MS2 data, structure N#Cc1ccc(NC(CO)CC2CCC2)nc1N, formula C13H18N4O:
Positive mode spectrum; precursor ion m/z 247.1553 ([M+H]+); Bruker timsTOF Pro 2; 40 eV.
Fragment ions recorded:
MZ: 67.054; ab: 8 / MZ: 77.038; ab: 3 / MZ: 91.029; ab: 13 / MZ: 91.054; ab: 2 / MZ: 93.044; ab: 5 / MZ: 93.070; ab: 4 / MZ: 95.086; ab: 3 / MZ: 118.040; ab: 78 / MZ: 135.067; ab: 100 / MZ: 147.068; ab: 6 / MZ: 159.067; ab: 3
